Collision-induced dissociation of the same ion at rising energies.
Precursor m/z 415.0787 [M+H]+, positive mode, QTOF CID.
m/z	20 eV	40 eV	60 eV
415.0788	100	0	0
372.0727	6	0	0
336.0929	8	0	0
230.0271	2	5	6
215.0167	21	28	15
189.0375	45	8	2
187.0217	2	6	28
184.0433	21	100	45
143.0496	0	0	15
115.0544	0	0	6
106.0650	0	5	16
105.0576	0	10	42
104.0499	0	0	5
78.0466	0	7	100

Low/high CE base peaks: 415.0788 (C20H19N2O4S2+) / 78.0466 (C6H6+).
FORMULA: C20H18N2O4S2
SMILES: c12ccccc1OCc1cc(C(=O)NCc3cccc(NS(C)(=O)=O)c3)sc1-2
